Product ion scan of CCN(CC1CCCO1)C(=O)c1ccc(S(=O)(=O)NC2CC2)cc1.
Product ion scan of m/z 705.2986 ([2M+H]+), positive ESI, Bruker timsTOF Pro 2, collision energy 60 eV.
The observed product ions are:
"mass","Relative intensity %","Annotation"
"112.112","4","C7H14N+"
"212.037","6","C9H10NO3S+"
"224.037","100","C10H10NO3S+"
"269.094","34","C12H17N2O3S+"
Ion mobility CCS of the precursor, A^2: 263.3
